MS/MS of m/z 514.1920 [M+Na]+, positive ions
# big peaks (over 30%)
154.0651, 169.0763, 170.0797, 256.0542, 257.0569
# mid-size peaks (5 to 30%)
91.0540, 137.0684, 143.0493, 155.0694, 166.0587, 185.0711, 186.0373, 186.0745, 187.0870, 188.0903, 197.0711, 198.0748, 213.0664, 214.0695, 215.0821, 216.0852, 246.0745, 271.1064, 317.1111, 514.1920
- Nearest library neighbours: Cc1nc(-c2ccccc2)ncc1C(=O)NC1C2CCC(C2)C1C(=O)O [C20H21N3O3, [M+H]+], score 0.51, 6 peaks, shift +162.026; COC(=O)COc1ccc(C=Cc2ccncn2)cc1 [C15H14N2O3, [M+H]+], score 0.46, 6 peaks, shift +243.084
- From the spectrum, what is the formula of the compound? C22H29N5O8
- Determine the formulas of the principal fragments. 271.1064 C13H16N2NaO3+, 215.0821 C12H11N2O2+, 213.0664 C12H9N2O2+, 187.0870 C11H11N2O+, 185.0711 C11H9N2O+, 166.0587 C5H9N3NaO2+, 137.0684 C5H10N2NaO+, 91.0540 C7H7+
- Characteristic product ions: 91.0540 = benzyl/tropylium
- What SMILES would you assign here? O=C(N)CN(NC(=O)C(C)NC(=O)C(C)NC(=O)OCc1ccccc1)C(=O)C=CC(=O)OCC
- Instrument: Orbitrap ID-X
- Which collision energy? NCE 20/45/60 merged
